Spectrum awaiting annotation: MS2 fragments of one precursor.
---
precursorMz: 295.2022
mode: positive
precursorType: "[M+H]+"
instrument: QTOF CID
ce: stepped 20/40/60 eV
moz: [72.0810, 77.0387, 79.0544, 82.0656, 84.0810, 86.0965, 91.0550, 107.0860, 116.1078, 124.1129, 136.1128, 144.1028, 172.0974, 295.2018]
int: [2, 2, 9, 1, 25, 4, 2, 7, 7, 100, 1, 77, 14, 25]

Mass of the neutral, [M+H]+ basis: 295.2022 - 1.0073 = 294.1949 Da
There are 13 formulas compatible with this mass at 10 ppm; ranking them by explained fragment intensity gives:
C16H26N2O3 +2.0 ppm, 100%
C10H27N6O2P +5.5 ppm, 92%
C9H23FN8O2 +7.2 ppm, 86%
C14H23FN6 -6.5 ppm, 61%
Note: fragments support C16H26N2O3 best. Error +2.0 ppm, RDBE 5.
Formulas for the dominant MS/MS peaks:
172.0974 C8H14NO3+, loss of C8H13N
144.1028 C7H14NO2+, loss of C9H13NO
124.1129 C8H14N+, loss of C8H13NO3
84.0810 C5H10N+, loss of C11H17NO3
79.0544 C6H7+, loss of C10H20N2O3
Pretty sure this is COCC(=O)NC(C(=O)N1CC2C3CCC(C3)C21)C(C)C - formula checks out as C16H26N2O3.
Isomers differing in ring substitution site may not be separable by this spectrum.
